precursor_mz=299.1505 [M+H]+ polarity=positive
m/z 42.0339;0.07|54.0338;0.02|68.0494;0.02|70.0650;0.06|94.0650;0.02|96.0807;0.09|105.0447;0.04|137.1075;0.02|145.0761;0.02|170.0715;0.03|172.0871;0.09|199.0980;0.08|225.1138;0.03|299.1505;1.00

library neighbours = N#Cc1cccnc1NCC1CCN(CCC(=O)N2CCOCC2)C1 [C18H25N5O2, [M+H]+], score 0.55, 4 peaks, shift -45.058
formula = C16H18N4O2
precursor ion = C16H19N4O2+
fragments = 199.0980 C11H11N4+; 172.0871 C10H10N3+; 96.0807 C6H10N+
smiles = C1C2COCC(CN1c1cc(C)nc(-c3cccnc3)n1)O2
instrument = Orbitrap ID-X
collision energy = NCE 20/60/75 merged
